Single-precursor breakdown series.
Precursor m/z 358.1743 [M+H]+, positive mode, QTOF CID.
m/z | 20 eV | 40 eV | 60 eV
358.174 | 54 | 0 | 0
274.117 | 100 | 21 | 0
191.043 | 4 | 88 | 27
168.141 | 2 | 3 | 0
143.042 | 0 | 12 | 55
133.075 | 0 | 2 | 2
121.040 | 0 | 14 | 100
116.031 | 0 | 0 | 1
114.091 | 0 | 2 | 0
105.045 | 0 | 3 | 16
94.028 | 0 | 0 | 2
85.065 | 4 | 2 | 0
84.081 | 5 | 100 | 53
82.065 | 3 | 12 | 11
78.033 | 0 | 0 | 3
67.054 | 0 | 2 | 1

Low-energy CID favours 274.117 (C12H15F3N3O+), whereas high-energy CID favours 121.040 (C6H5N2O+).
1. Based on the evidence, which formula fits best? C17H22F3N3O2
2. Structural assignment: CCC(C)C(=O)N1CCC(N(C(=O)C(F)(F)F)c2cccnc2)CC1
